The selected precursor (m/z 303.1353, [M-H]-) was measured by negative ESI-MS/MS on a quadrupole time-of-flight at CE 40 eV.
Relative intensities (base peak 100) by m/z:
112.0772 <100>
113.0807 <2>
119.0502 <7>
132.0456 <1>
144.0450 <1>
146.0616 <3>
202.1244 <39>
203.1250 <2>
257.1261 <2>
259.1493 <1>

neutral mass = 304.1423
candidate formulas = C16H26ClFS (-0.7 ppm), C16H20N2O4 (+0.9 ppm), C11H23F3N2O2S (-2.2 ppm); 29 CHNOPSFCl formulas within 10 ppm
formula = C16H20N2O4
precursor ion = C16H19N2O4-
fragments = 202.1244 C13H16NO-; 146.0616 C9H8NO-; 119.0502 C8H7O-; 112.0772 C6H10NO-
smiles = C1(C(=O)NCc2ccc(C(=O)NCC(=O)O)cc2)CCCC1
name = 2-({4-[(cyclopentylformamido)methyl]phenyl}formamido)acetic acid
